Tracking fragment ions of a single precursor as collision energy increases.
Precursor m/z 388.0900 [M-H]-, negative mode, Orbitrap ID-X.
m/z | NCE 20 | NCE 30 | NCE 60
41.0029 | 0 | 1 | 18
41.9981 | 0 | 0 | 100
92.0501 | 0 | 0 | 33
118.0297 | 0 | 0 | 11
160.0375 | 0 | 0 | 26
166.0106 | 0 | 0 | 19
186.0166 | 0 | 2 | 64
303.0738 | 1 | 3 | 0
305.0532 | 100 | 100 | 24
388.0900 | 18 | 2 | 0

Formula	C19H14F3N3O3
Smiles	Cc1cc(C(=O)Nc2cccc(C(=O)Nc3cccc(C(F)(F)F)c3)c2)on1
